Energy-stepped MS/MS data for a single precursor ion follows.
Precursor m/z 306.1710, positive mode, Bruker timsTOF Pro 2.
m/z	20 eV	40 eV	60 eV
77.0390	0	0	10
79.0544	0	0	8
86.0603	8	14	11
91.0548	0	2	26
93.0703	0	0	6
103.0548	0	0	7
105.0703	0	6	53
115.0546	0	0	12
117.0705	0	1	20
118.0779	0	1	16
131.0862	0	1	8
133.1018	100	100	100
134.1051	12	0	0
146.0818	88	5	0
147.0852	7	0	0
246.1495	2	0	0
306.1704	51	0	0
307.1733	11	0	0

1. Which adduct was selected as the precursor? [M+H]+
2. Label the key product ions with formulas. 146.0818 C6H12NO3+, 133.1018 C10H13+, 118.0779 C9H10+, 117.0705 C9H9+, 115.0546 C9H7+, 105.0703 C8H9+, 91.0548 C7H7+, 86.0603 C4H8NO+
3. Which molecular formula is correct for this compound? C17H23NO4
4. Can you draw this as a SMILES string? COC(=O)C1CN(C(=O)Cc2c(C)cc(C)cc2C)CCO1
